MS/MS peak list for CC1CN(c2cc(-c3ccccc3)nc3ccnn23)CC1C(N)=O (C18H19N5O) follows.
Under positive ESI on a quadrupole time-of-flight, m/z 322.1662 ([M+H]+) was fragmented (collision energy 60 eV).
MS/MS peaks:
104.0500 / 13
128.0500 / 100
140.0503 / 11
194.0807 / 12
211.0984 / 13 C12H11N4+
223.0988 / 33 C13H11N4+
261.1136 / 20 C16H13N4+
263.1291 / 12 C16H15N4+
